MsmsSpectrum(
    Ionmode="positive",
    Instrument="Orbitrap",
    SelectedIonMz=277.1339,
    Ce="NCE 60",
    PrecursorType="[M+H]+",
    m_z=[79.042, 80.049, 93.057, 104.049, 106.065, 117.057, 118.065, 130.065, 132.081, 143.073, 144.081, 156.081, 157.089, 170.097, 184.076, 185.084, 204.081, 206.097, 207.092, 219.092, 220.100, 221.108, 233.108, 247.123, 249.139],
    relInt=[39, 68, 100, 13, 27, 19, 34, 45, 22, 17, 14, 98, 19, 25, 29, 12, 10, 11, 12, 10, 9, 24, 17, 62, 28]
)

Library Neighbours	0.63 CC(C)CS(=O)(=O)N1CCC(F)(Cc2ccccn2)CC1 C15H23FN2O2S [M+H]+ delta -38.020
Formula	C18H16N2O
Neutral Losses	CH2O (formaldehyde) to 247.123
Name	SC66
Smiles	O=C1C(=Cc2ccncc2)CCCC1=Cc1ccncc1
